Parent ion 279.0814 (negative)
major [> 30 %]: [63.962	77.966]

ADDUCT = [M-H]-
FORMULA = C13H16N2O3S
PRECURSOR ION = C13H15N2O3S-
SMILES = CC(C)c1cc(NS(=O)(=O)Cc2ccccc2)no1
INSTRUMENT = Bruker timsTOF Pro 2
COLLISION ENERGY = 60 eV
CCS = 164.2
